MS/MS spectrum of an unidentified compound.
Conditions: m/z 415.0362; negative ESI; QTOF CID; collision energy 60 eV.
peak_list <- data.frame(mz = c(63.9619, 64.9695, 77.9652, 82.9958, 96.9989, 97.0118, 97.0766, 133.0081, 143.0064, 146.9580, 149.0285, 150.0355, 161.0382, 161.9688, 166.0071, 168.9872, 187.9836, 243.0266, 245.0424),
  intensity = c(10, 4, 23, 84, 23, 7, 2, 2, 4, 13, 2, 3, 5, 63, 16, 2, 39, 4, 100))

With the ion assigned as [M-H]-, the free molecule has mass 415.0362 + 1.0073 = 416.0435.
Mass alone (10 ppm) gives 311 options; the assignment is C17H18ClFN2O3S2, error +0.8 ppm, RDBE 9.
Identify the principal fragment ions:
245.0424 C9H13N2O2S2-, loss of C8H4ClFO
187.9836 C6H6NO2S2-, loss of C11H11ClFNO
161.9688 C4H4NO2S2-, loss of C13H13ClFNO
82.9958 C4H3S-, loss of C13H14ClFN2O3S
77.9652 NO2S-, loss of C17H17ClFNOS
Observed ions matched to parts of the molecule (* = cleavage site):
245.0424 *N1CCC(NS(=O)(=O)c2cccs2)CC1
161.9688 *NS(=O)(=O)c1cccs1
82.9958 *c1cccs1
77.9652 *NS(*)(=O)=O
Here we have N-{1-[2-(2-chloro-6-fluorophenyl)acetyl]piperidin-4-yl}thiophene-2-sulfonamide, C17H18ClFN2O3S2, whose SMILES is O=C(Cc1c(F)cccc1Cl)N1CCC(NS(=O)(=O)c2cccs2)CC1.
